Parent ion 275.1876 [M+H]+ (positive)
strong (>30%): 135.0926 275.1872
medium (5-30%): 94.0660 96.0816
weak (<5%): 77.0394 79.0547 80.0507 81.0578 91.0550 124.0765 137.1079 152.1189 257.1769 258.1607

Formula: C15H22N4O
Precursor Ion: C15H23N4O+
Fragments: 257.1769 C15H21N4+; 135.0926 C8H11N2+; 96.0816 C6H10N+; 94.0660 C6H8N+; 91.0550 C7H7+
Neutral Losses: H2O (water) to 257.1769
Name: rac-(1R,5R)-N-[(5-cyclopropyl-1-methyl-1H-pyrazol-3-yl)methyl]-3-azabicyclo[3.2.0]heptane-1-carboxamide
Smiles: Cn1nc(CNC(=O)C23CCC2CNC3)cc1C1CC1
Instrument: Bruker timsTOF Pro 2
Collision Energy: stepped 20/40/60 eV
Ccs: 173.7
